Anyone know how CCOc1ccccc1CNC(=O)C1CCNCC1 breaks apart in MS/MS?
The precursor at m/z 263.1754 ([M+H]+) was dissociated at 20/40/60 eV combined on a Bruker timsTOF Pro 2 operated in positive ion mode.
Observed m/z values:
m/e,abundance [%]
65.039,3.8
77.039,13.3
79.055,7.0
84.081,14.9
91.055,71.0
94.066,5.4
105.070,2.3
107.049,15.0
107.086,8.9
112.076,46.1
115.055,3.7
117.070,3.1
135.081,100.0
152.107,13.5
263.176,42.0
CCS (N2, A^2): 167.0
